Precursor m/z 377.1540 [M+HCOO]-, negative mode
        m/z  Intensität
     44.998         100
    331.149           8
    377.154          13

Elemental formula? C18H24N2O2S
Fragment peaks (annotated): 331.149 C18H23N2O2S-
Suggested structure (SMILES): N(CC(C)(O)Cc1ccsc1)C(=O)NCCCc1ccccc1
Instrument: Orbitrap ID-X
Energy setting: NCE 15
